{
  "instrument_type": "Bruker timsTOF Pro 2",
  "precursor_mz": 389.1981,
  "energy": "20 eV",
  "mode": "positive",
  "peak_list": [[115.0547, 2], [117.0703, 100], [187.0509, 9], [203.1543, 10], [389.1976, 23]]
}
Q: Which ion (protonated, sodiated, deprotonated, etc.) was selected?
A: [M+H]+
Q: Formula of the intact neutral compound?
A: C23H24N4O2
Q: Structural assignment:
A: O=C(Cn1c(=O)cnc2ccccc21)N1CCN(CC=Cc2ccccc2)CC1
